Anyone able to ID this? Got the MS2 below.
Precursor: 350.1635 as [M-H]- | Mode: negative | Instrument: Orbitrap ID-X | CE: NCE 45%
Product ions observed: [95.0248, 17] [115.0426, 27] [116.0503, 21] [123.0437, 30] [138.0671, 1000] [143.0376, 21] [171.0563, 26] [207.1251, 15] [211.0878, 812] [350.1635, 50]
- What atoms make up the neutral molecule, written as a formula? C19H21N5O2
- SMILES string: CN(C)c1cncc(OC2CCN(C(=O)c3ccc4[nH]ccc4c3)C2)n1
